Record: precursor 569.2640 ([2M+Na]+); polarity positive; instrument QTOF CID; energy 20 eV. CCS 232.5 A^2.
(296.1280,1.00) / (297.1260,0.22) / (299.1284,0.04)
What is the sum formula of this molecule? C16H19NO3.
